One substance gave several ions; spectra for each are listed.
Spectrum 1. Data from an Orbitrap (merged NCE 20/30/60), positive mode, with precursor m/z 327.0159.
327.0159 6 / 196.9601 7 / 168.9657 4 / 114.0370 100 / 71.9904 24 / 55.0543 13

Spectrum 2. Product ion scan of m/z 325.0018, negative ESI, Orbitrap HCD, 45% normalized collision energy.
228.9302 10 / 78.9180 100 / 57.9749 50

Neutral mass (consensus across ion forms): 326.0086 from 327.0159 as [M+H]+, 326.0091 from 325.0018 as [M-H]-
formula: C13H15BrN2OS
smiles: Cc1ccc(C(=O)NC(=S)N2CCCC2)cc1Br
name: 3-bromo-4-methyl-N-(1-pyrrolidinylcarbothioyl)benzamide
